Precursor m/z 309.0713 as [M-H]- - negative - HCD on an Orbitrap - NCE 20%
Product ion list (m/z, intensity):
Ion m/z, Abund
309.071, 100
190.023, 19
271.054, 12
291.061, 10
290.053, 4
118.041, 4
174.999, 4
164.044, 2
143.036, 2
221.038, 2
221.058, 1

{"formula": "C12H9F3N6O", "smiles": "Cn1cc(NC(=O)c2ccc3nncn3c2)c(C(F)(F)F)n1"}
